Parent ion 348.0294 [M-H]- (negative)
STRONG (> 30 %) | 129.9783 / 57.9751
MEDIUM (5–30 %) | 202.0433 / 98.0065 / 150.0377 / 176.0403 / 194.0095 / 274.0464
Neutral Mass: 349.0377
Formula: C15H15N3OS3
Precursor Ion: C15H14N3OS3-
Fragments: 129.9783 C4H4NS2-; 98.0065 C4H4NS-; 57.9751 CNS-
Smiles: Cc1csc(SCC(=O)Nc2sc3c(c2C#N)CCCC3)n1
Instrument: Orbitrap ID-X
Collision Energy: NCE 60
